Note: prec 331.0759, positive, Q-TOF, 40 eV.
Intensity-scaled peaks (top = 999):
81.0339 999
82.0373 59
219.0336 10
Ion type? [M+H]+
Formula: C16H14N2O4S
Q: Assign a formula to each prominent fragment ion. 81.0339 C5H5O+
Canonical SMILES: COC(=O)c1ccc2c(=O)n(Cc3ccco3)c(SC)nc2c1
